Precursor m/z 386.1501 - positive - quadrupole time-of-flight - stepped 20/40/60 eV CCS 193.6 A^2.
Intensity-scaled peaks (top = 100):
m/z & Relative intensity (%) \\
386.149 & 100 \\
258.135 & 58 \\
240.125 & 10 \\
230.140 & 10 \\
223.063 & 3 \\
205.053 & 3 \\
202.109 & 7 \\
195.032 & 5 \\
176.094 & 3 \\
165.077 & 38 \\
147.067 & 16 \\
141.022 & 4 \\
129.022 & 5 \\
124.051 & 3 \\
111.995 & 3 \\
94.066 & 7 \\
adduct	[M+H]+
neutral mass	385.1418
precursor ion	C18H21ClN7O+
fragments	258.135 C13H16N5O+, 240.125 C13H14N5+, 147.067 C7H7N4+
formula	C18H20ClN7O
rdbe	12
smiles	Cc1nc(N2CCCC(C(=O)Nc3ccc(Cl)cn3)C2)c2cnn(C)c2n1
name	N-(5-chloropyridin-2-yl)-1-{1,6-dimethyl-1H-pyrazolo[3,4-d]pyrimidin-4-yl}piperidine-3-carboxamide
